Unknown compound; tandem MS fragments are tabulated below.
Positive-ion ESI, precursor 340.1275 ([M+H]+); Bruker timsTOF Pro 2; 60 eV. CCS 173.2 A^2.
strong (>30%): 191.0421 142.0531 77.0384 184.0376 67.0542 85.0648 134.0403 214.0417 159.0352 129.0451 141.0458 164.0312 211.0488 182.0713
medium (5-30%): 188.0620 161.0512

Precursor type [M+H]+; M(neutral) = 340.1275 - 1.0073 = 339.1202 Da.
64 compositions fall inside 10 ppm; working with C16H16F3N3O2 (+2.2 ppm; RDBE 9).
Product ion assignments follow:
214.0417 C8H6F2N3O2+, loss of C8H11F
211.0488 C10H6F3N2+, loss of C6H11NO2
191.0421 C10H5F2N2+, loss of C6H12FNO2
188.0620 C10H7FN3+, loss of C6H10F2O2
182.0713 C11H8N3+, loss of C5H9F3O2
142.0531 C9H6N2+, loss of C7H11F3NO2
85.0648 C5H9O+, loss of C11H8F3N3O
77.0384 C6H5+, loss of C10H12F3N3O2; phenyl
67.0542 C5H7+, loss of C11H10F3N3O2
Cleavage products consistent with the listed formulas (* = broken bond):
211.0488 *c1cnn(-c2ccccc2)c1C(F)(F)F
142.0531 *c1cnn(-c2ccccc2)c1*
85.0648 *C1CCC(C)O1
77.0384 *c1ccccc1
The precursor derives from 5-methyl-N-[1-phenyl-5-(trifluoromethyl)-1H-pyrazol-4-yl]oxolane-2-carboxamide (C16H16F3N3O2), SMILES CC1CCC(C(=O)Nc2cnn(-c3ccccc3)c2C(F)(F)F)O1.
